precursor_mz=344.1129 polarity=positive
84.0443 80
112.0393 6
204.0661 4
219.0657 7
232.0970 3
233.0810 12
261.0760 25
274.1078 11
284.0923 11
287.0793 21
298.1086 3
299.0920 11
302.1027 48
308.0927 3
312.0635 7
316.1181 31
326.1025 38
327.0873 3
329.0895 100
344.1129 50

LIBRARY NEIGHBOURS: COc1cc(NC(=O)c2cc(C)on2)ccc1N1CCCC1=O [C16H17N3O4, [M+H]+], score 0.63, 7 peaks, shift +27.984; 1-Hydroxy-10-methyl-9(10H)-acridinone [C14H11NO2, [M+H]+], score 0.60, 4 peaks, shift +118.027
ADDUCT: [M+H]+
NEUTRAL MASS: 343.1056
CANDIDATE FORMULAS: C18H17NO6 (+0.1 ppm), C12H23Cl2N3O4 (-2.7 ppm), C13H26ClNO3S2 (+4.0 ppm), C19H18FNO2S (+4.1 ppm); 36 CHNOPSFCl formulas within 5 ppm
FORMULA: C18H17NO6
FRAGMENTS: 329.0895 C17H15NO6+; 326.1025 C18H16NO5+; 316.1181 C17H18NO5+; 302.1027 C16H16NO5+; 84.0443 C4H6NO+
NEUTRAL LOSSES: CH3 (a methyl radical) to 329.0895, H2O (water) to 326.1025, CO (carbon monoxide) to 316.1181
CLASS: Benzene and substituted derivatives
NP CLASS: Polyketides / Aromatic polyketides
NAME: Usenamine A
SMILES: CC(=O)c1c(O)c(C)c(O)c2c1OC1=CC(=O)C(=C(C)N)C(=O)C12C
REPORTED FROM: Dolichousnea longissima
INSTRUMENT: Orbitrap ID-X
COLLISION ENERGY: NCE 30
